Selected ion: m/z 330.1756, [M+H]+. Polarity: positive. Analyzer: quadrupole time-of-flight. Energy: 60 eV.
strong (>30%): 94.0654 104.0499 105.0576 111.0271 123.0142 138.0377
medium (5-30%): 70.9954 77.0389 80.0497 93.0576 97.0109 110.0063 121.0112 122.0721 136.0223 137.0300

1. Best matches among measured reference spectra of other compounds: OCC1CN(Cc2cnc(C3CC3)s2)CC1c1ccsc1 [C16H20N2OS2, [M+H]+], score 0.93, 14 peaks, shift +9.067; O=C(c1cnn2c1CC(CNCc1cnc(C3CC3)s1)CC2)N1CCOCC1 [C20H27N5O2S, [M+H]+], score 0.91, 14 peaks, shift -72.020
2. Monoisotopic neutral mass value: 329.1674
3. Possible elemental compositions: C17H23N5S (+2.8 ppm), C11H25F2N5O2S (-4.2 ppm), C13H29ClFN3OS (-6.3 ppm); 33 CHNOPSFCl formulas within 10 ppm
4. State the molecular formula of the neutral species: C17H23N5S
5. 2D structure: CN(Cc1ncccn1)C1CCN(Cc2cnc(C3CC3)s2)C1
6. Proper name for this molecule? 1-[(2-cyclopropyl-1,3-thiazol-5-yl)methyl]-N-methyl-N-[(pyrimidin-2-yl)methyl]pyrrolidin-3-amine
